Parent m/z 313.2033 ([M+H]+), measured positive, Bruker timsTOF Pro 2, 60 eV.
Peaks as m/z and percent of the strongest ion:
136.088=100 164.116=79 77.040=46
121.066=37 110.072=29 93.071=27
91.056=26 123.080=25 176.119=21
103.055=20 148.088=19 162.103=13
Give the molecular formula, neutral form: C18H24N4O
SMILES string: c1ccc(OCCN2CCCC(c3nnc4n3CCC4)C2)cc1
